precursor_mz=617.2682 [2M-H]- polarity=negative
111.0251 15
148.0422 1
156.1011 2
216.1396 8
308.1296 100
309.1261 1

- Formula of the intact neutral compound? C16H20FNO4
- Which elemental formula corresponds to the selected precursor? C32H39F2N2O8-
- What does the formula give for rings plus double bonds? 7
- Which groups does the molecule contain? carboxylic acid; amide; benzene ring; aryl fluoride
- Structure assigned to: 2-{1-[2-(2-fluorophenoxy)acetyl]azepan-4-yl}acetic acid
- Candidate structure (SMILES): O=C(O)CC1CCCN(C(=O)COc2ccccc2F)CC1
- MS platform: Bruker timsTOF Pro 2
- Which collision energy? stepped 20/40/60 eV
- CCS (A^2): 238.7
